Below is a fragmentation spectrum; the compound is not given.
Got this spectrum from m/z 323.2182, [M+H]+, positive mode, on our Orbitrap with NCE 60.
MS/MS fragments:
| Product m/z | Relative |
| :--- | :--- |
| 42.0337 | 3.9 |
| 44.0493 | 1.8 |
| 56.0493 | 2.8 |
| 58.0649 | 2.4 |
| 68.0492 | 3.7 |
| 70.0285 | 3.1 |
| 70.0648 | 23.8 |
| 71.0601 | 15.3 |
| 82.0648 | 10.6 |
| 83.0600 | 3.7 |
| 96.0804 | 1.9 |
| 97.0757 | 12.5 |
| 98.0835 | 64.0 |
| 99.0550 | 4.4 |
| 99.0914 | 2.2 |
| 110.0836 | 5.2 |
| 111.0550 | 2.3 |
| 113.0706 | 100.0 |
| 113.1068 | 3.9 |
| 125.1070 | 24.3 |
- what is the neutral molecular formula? C15H26N6O2
- Proposed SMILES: C(C)(C)c1nc(CN2CCN(CCN3CCNC3=O)CC2)no1
